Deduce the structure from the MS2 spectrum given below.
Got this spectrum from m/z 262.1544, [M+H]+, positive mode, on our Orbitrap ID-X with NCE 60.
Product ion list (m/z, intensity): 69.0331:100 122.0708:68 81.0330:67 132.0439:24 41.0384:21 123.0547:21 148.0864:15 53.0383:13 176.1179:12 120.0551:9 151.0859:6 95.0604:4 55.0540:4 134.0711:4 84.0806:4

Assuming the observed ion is [M+H]+, M is 262.1544 - 1.0073 = 261.1471 Da.
Within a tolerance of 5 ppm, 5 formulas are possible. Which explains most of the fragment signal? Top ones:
C14H19N3O2 -2.3 ppm, 99%
C7H16FN9O +3.6 ppm, 92%
C7H19N9S -4.9 ppm, 29%
Formula C14H19N3O2 matches the most product ion signal (-2.3 ppm, 7 rings plus double bonds).
My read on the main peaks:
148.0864 C8H10N3+, loss of C6H10O2
132.0439 C8H6NO+, loss of C6H14N2O
123.0547 C6H7N2O+, loss of C8H13NO
122.0708 C6H8N3+, loss of C8H12O2
81.0330 C5H5O+, loss of C9H15N3O
69.0331 C4H5O+, loss of C10H15N3O
41.0384 C3H5+, loss of C11H15N3O2
Possible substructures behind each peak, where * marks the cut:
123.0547 *C(=O)Nc1cccnc1*
69.0331 *C(=O)C1CC1
In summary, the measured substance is O=C(Nc1cccnc1N1CCC(O)CC1)C1CC1, of composition C14H19N3O2.
